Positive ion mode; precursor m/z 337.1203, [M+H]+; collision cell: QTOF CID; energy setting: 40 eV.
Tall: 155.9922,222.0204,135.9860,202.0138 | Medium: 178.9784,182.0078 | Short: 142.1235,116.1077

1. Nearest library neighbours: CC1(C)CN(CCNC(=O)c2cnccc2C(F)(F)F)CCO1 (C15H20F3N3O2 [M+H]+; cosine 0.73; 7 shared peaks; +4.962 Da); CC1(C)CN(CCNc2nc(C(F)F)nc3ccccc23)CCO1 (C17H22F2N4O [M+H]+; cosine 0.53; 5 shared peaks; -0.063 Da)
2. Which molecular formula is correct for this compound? C14H19F3N2O2S
3. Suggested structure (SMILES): CCC1CN(CCNC(=O)c2cscc2C(F)(F)F)CCO1
